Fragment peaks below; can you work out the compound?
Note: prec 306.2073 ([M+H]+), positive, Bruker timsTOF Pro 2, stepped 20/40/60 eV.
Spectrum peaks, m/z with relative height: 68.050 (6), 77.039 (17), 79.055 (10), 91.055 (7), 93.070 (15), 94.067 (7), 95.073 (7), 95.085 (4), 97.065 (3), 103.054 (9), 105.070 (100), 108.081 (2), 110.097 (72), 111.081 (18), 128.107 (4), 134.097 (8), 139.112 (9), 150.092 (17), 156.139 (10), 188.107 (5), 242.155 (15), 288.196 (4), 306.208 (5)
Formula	C18H27NO3
Name	(2R)-N-[(3-ethoxy-1-hydroxy-2,2-dimethylcyclobutyl)methyl]-2-phenylpropanamide
Smiles	O(CC)C1CC(O)(CNC(=O)C(C)c2ccccc2)C1(C)C
